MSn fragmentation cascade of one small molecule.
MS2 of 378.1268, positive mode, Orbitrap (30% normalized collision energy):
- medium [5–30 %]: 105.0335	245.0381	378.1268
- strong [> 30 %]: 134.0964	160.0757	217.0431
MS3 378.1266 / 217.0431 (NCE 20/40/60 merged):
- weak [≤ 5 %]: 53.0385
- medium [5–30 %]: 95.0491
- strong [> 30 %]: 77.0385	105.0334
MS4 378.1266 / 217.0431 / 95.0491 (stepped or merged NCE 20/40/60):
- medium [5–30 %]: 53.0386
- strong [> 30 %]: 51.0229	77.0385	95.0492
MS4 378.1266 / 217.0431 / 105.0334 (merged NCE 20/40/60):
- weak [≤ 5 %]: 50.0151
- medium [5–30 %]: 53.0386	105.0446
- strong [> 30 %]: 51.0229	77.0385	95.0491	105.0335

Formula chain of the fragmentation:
C21H20N3O2S+, minus C10H11NO gives C11H9N2OS+, minus C4H4N2S gives C7H5O+
Adduct: [M+H]+
Formula: C21H19N3O2S
Smiles: O=C(Nc1nc(CC(=O)N2CCCc3ccccc32)cs1)c1ccccc1
